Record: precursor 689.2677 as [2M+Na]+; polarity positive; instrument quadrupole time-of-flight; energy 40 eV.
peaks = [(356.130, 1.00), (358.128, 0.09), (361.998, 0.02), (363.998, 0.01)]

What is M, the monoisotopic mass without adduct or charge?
333.1399
Give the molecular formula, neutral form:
C18H23NO3S
What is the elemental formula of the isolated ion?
C36H46N2NaO6S2+
Note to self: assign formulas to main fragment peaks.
356.130 C18H23NNaO3S+
